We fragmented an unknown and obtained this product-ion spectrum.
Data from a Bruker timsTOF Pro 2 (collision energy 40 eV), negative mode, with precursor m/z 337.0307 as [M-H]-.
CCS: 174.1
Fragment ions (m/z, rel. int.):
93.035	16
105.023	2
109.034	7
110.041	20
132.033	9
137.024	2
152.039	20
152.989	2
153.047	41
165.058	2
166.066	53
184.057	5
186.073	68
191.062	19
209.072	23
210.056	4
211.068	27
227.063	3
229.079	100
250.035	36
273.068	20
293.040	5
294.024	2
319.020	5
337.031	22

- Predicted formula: C14H11FN2O5S
- Can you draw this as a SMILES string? NC(=O)c1ccc(NS(=O)(=O)c2ccc(C(=O)O)cc2)c(F)c1
